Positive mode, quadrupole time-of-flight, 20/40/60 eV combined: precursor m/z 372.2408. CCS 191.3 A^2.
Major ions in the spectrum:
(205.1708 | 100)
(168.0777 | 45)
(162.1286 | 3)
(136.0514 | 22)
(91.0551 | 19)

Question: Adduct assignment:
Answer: [M+H]+
Question: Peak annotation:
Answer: 205.1708 C13H21N2+; 168.0777 C7H10N3O2+; 162.1286 C11H16N+; 136.0514 C6H6N3O+; 91.0551 C7H7+
Question: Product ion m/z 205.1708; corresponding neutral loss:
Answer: C7H9N3O2
Question: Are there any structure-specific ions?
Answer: 91.0551 = benzyl/tropylium
Question: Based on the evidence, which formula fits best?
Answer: C20H29N5O2
Question: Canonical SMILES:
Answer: COCCn1ccc(NC(=O)N2CCCN(Cc3ccccc3)CC2C)n1
Question: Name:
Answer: 4-benzyl-N-[1-(2-methoxyethyl)-1H-pyrazol-3-yl]-2-methyl-1,4-diazepane-1-carboxamide
